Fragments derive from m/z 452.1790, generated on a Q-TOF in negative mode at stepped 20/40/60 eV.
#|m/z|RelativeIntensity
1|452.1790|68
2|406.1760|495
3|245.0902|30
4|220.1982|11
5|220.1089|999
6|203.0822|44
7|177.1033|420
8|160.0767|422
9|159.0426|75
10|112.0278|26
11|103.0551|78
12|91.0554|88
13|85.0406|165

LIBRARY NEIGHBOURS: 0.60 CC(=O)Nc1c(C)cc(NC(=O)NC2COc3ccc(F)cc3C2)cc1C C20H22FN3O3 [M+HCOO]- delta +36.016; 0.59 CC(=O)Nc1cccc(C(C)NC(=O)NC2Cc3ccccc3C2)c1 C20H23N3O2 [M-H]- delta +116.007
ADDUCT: [M+HCOO]-
NEUTRAL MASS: 407.1821
FORMULA: C21H24F3N3O2
FRAGMENTS: 406.1760 C21H23F3N3O2-; 220.1089 C11H14N3O2-; 177.1033 C10H13N2O-; 160.0767 C10H10NO-; 85.0406 C3H5N2O-
SMILES: CNC(=O)C(Cc1ccccc1)NC(=O)NC(C)Cc1ccc(C(F)(F)F)cc1
